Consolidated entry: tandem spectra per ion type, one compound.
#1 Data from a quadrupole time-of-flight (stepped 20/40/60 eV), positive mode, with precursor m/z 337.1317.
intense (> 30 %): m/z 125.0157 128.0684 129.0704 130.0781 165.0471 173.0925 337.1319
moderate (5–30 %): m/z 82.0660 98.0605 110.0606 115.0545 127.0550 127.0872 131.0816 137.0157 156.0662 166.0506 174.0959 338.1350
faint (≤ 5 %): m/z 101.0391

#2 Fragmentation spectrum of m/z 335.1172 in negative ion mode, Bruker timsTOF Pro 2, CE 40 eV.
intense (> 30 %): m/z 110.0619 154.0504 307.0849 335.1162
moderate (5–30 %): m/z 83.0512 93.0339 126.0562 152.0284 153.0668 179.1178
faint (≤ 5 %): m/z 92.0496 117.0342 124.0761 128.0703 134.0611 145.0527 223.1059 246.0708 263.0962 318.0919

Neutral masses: 336.1244 from 337.1317 as [M+H]+; 336.1245 from 335.1172 as [M-H]-.
Composition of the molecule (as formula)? C17H21ClN2O3
MS2 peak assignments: from the [M-H]- precursor, 307.0849 C15H16ClN2O3-, 154.0504 C7H8NO3-, 153.0668 C7H9N2O2-, 152.0284 C8H7ClN-, 110.0619 C6H8NO-
Top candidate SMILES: O=C(NC1(c2ccccc2Cl)CCC1)C1CCC(C(=O)O)NC1
